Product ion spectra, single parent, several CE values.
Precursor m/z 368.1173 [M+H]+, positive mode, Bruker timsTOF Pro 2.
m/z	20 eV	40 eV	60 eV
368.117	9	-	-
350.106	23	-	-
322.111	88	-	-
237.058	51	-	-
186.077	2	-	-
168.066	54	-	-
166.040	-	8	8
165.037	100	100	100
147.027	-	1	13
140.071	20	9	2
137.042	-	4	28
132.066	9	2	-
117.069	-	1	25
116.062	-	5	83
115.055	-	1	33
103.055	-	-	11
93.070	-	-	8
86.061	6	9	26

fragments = 350.106 C17H20NO5S+; 322.111 C16H20NO4S+; 237.058 C12H13O3S+; 168.066 C8H10NO3+; 165.037 C9H9OS+; 147.027 C9H7S+; 140.071 C7H10NO2+; 137.042 C8H9S+
formula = C17H21NO6S
name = 4-[3-(2,3-dihydro-1H-indene-5-sulfonyl)propanoyl]morpholine-3-carboxylic acid
smiles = O=C(O)C1COCCN1C(=O)CCS(=O)(=O)c1ccc2c(c1)CCC2
